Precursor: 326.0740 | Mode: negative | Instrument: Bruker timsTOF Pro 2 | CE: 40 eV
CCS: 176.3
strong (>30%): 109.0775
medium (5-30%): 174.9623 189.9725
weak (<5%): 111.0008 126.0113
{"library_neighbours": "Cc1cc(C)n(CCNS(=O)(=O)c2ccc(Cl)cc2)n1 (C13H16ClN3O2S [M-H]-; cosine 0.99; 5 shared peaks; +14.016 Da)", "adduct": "[M-H]-", "formula": "C14H18ClN3O2S", "rdbe": "7", "groups": "sulfonamide, benzene ring, pyrazole, aryl chloride", "smiles": "Cc1nn(CCNS(=O)(=O)c2ccc(Cl)cc2)c(C)c1C"}
